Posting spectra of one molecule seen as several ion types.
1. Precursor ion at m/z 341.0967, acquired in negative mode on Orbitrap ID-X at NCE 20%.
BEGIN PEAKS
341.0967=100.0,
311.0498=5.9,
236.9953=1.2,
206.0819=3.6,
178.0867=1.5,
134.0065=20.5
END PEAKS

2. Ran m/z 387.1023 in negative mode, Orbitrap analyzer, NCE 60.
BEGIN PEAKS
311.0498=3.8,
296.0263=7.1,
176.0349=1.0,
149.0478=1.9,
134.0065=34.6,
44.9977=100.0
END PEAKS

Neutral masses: 342.1040 from 341.0967 as [M-H]-; 342.1041 from 387.1023 as [M+HCOO]-.
1. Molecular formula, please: C18H18N2O3S
2. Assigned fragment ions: from the [M-H]- precursor, 311.0498 C16H11N2O3S-; 206.0819 C11H12NO3-; 134.0065 C7H4NS-
3. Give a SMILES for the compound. COc1ccc(C(C)NC(=O)c2ccc3ncsc3c2)cc1OC
